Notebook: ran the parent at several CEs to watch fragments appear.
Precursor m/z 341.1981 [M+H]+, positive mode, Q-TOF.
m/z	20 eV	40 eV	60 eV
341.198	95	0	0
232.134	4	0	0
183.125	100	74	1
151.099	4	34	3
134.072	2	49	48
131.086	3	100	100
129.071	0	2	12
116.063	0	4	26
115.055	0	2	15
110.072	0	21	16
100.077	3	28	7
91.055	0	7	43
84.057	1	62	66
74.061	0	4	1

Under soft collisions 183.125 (C8H15N4O+) leads; under hard collisions 131.086 (C10H11+) leads.
{"fragments": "183.125 C8H15N4O+, 151.099 C7H11N4+, 134.072 C7H8N3+, 131.086 C10H11+, 129.071 C10H9+, 116.063 C9H8+, 115.055 C9H7+, 110.072 C5H8N3+", "formula": "C19H24N4O2", "smiles": "[nH]1nc(C)nc1C1CC(OC)CN1C(=O)Cc1ccc2c(c1)CCC2"}
